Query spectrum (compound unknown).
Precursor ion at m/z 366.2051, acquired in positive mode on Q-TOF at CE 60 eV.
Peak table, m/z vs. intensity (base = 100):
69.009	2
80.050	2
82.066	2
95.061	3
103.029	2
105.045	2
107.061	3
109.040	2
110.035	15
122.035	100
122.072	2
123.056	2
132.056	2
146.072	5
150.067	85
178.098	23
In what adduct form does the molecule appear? [M+H]+. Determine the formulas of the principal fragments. 178.098 C9H12N3O+; 150.067 C7H8N3O+; 146.072 C8H8N3+. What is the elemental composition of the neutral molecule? C19H23N7O. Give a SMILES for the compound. CCn1nc(NC(=O)N2CCN(c3ccc(C#N)cn3)CC2)cc1C1CC1.
